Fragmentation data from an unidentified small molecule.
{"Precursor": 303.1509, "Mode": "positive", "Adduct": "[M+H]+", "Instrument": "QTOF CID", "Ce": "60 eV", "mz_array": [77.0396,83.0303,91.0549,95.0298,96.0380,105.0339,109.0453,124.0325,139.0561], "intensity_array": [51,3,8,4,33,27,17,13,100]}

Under [M+H]+, neutral M equals 303.1509 - 1.0073 = 302.1436 Da.
10 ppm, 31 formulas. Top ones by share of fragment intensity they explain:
C10H19FN8S -0.4 ppm, 100%
C17H19FN2O2 +1.9 ppm, 100%
C14H20F2N2O3 -1.9 ppm, 100%
C15H24FO3P -3.6 ppm, 100%
Both C17H19FN2O2 and C10H19FN8S annotate the same product ions, yet the formula is C17H19FN2O2 (+1.9 ppm, RDBE 9).
Candidate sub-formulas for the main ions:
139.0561 C8H8FO+, loss of C9H12N2O
124.0325 C7H5FO+, loss of C10H15N2O
109.0453 C7H6F+, loss of C10H14N2O2; fluorobenzyl
105.0339 C7H5O+, loss of C10H15FN2O
96.0380 C6H5F+, loss of C11H15N2O2
Fragment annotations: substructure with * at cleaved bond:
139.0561 *Cc1ccc(OC)c(F)c1
124.0325 *c1ccc(OC)c(F)c1
109.0453 *Cc1ccc(*)c(F)c1
105.0339 *c1ccc(OC)c(*)c1
Answer: C17H19FN2O2, COc1ccc(CN2CCC(Oc3ccncc3)C2)cc1F
